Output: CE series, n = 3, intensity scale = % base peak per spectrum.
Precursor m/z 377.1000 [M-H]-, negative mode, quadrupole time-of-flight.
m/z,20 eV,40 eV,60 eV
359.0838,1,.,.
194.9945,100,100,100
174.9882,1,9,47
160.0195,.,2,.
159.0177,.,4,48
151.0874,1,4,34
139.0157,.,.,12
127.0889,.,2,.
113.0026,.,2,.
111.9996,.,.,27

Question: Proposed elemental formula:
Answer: C15H18ClF3N4O2
Question: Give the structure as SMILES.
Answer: NC(=O)C1CCCCN1C(=O)CCNc1ncc(C(F)(F)F)cc1Cl
Question: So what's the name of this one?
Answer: 1-(3-{[3-chloro-5-(trifluoromethyl)pyridin-2-yl]amino}propanoyl)piperidine-2-carboxamide
